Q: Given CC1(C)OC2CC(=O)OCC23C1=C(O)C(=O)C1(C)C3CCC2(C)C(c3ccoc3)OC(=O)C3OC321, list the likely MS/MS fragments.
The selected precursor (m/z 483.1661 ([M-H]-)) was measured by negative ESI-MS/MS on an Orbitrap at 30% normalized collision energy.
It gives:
Intense, > 30 %: 161.0606, 421.1628. Moderate, 5–30 %: 81.0345, 135.0451, 255.1377, 259.0961, 293.1169, 377.1367, 395.1475, 423.1421. Faint, ≤ 5 %: 393.1678, 403.1524.
